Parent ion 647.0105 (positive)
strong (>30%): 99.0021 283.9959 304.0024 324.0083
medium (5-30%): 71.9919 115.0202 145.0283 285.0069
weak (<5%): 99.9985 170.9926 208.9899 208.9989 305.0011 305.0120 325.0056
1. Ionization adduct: [2M+H]+
2. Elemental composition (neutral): C10H8F3N3O2S2
3. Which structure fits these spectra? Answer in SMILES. Cc1nnc(NS(=O)(=O)c2ccccc2C(F)(F)F)s1
4. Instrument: Bruker timsTOF Pro 2
5. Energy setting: 60 eV
6. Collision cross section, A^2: 220.0
